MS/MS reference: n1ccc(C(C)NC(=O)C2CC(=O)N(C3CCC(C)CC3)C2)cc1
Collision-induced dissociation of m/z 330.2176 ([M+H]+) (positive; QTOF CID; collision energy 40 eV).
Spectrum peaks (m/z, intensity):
106.0656; 100
234.1248; 99
177.1034; 57
205.0977; 38
126.1284; 22
217.0984; 16
97.1016; 14
123.0920; 14
112.0393; 13
100.0397; 13
129.0668; 10
84.0445; 9
80.0498; 6
122.0839; 4
94.0656; 2
